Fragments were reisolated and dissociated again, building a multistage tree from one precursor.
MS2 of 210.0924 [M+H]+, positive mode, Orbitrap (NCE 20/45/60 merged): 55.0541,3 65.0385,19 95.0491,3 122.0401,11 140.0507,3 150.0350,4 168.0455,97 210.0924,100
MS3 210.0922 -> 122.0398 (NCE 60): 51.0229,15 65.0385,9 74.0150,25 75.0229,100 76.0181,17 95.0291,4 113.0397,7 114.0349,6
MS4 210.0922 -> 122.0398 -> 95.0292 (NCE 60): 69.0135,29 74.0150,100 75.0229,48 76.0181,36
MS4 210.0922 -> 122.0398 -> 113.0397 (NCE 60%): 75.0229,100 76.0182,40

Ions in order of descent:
C11H13FNO2+ -(C4H8O2)-> C7H5FN+ -(CHN)-> C6H4F+
{"formula": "C11H12FNO2", "smiles": "O=C(O)c1ccc(F)c(N2CCCC2)c1"}
